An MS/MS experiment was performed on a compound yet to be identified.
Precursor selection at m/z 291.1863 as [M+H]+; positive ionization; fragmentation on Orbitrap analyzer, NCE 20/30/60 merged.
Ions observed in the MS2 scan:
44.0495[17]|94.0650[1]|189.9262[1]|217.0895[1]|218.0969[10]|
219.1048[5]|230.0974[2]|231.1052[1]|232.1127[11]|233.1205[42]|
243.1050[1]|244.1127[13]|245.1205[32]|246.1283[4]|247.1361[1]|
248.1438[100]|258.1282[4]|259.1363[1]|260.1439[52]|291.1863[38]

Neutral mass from [M+H]+: 291.1863 - 1.0073 = 290.1790 Da.
Q: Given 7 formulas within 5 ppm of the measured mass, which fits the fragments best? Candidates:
C20H22N2 +2.5 ppm, 93%
C12H23F5N2 +3.0 ppm, 92%
C10H20F2N8 +3.9 ppm, 92%
Tied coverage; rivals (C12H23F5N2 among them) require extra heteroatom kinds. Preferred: C20H22N2, +2.5 ppm, RDBE 11.
Which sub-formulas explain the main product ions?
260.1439 C19H18N+, loss of methylamine (CH5N)
248.1438 C18H18N+, loss of C2H5N
245.1205 C18H15N+, loss of C2H8N
233.1205 C17H15N+, loss of C3H8N
44.0495 C2H6N+, loss of C18H17N
Annotation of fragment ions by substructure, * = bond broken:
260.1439 *CCC(CC*)=C1c2ccccc2CCc2cccnc21
Ontology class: Organoheterocyclic compounds > Benzocycloheptapyridines
The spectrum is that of Azatadine, C20H22N2, SMILES c1cccc2c1C(=C1CCN(C)CC1)c1ncccc1CC2.
